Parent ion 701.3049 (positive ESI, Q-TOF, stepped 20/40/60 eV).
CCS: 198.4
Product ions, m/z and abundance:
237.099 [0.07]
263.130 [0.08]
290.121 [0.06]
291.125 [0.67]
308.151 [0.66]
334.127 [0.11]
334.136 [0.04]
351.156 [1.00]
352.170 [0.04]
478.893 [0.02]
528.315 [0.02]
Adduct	[2M+H]+
Formula	C18H18N6O2
Smiles	Cc1nc(-c2cccc(NC(=O)c3ccc(CNC(N)=O)cc3)c2)n[nH]1
